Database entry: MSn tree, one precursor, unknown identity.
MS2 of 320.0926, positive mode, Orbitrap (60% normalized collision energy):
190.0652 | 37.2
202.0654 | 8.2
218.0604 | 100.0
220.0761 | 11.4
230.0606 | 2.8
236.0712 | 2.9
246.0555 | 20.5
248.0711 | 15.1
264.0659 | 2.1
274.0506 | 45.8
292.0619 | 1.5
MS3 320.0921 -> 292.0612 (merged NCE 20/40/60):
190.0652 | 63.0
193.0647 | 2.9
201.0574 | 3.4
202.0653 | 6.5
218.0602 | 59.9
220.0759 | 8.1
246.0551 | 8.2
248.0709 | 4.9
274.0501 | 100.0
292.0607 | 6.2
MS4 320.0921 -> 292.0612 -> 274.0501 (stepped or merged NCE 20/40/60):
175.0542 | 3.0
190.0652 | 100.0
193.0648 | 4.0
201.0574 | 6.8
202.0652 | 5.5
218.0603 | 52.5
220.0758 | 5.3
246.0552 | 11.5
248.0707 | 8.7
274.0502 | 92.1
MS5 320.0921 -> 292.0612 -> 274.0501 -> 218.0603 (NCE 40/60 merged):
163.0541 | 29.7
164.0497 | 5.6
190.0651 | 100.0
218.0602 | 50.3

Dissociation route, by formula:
C19H14NO4+ -(C2H4)-> C17H10NO4+ -(H2O)-> C17H8NO3+ -(C2O2)-> C15H8NO+
{"adduct": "[M+H]+", "formula": "C19H13NO4", "class": "Anthracenes", "smiles": "c12cccc3c1c(c(C(=O)OCC)c(=O)[nH]2)-c1ccccc1C3=O", "name": "NQDI-1"}
